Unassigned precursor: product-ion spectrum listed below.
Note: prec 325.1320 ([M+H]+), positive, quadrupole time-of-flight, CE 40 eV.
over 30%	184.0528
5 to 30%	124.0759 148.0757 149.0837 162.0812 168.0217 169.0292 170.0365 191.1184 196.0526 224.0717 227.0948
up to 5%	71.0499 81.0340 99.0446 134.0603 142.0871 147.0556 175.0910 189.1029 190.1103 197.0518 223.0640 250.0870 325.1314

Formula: C16H21ClN2O3
Groups: carboxylic acid, methoxy, tertiary amine, aniline nitrogen, benzene ring, piperazine, aryl chloride
Smiles: COc1ccc(Cl)c(N2CCN(CC3CC3C(=O)O)CC2)c1
